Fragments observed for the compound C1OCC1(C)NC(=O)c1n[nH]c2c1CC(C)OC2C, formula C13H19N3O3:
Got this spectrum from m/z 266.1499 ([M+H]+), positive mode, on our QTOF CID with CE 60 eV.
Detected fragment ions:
large: [77.040 / 106.041 [C5H4N3+] / 134.072 [C7H8N3+] / 135.056 [C7H7N2O+]]
medium: [80.051 [C5H6N+] / 81.046 [C4H5N2+] / 108.056 [C5H6N3+] / 120.056 [C6H6N3+]]
